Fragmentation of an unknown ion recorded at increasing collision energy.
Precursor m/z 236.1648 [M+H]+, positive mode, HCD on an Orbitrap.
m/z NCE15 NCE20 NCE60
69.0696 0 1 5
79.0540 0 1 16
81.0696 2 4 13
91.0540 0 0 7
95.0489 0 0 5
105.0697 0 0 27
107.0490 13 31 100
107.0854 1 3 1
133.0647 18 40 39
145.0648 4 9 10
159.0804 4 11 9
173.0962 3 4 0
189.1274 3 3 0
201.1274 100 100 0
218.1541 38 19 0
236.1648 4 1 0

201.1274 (C14H17O+) is most intense at low collision energy but is overtaken by 107.0490 (C7H7O+) at high collision energy.
FRAGMENTS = 218.1541 C14H20NO+, 201.1274 C14H17O+, 159.0804 C11H11O+, 145.0648 C10H9O+, 133.0647 C9H9O+, 107.0490 C7H7O+, 105.0697 C8H9+, 81.0696 C6H9+
FORMULA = C14H21NO2
CLASS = Organic oxygen compounds > Organooxygen compounds > Alcohols and polyols
SMILES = NCC(c1ccc(O)cc1)C1(O)CCCCC1
